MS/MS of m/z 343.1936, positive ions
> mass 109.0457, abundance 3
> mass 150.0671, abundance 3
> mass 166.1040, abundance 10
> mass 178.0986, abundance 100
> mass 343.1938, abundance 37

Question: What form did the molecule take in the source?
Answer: [M+H]+
Question: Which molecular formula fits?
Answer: C19H23FN4O
Question: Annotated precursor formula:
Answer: C19H24FN4O+
Question: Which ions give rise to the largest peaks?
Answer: 178.0986 C9H12N3O+, 166.1040 C10H13FN+
Question: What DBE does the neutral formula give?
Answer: 10
Question: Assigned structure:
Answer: C1(c2cc(NC(=O)N(Cc3ccc(F)cc3)C3CC3)n(C)n2)CCC1
Question: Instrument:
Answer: Bruker timsTOF Pro 2
Question: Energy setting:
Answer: 20 eV
Question: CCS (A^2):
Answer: 189.6
